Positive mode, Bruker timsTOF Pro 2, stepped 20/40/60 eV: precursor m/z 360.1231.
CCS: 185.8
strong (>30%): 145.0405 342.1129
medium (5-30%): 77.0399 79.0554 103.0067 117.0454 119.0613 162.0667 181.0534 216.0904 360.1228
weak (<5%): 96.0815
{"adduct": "[M+H]+", "formula": "C17H18ClN5O2", "smiles": "O=C(NC1CC(Cn2cc(Cl)cn2)CC1O)c1c[nH]c2ncccc12"}
